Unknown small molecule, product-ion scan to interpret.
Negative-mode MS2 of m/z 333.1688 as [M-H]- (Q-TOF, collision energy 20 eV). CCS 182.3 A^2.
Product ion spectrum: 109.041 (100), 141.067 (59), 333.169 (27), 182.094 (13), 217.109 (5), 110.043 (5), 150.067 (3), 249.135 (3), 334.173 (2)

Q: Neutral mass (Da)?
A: 334.1753
Q: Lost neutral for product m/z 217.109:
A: C4H8N2O2
Q: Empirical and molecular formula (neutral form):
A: C15H22N6O3
Q: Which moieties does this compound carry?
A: methoxy, urea, pyrrolidine, pyrazole
Q: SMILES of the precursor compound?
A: COC1CC(c2nc(C)no2)N(C(=O)Nc2ccnn2C(C)C)C1
